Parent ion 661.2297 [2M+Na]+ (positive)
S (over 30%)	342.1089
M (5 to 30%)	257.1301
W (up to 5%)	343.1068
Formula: C15H18ClN5O
Main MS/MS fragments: 342.1089 C15H18ClN5NaO+
Equivalents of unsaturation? 9
Instrument: Bruker timsTOF Pro 2
Energy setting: stepped 20/40 eV
CCS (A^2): 244.5
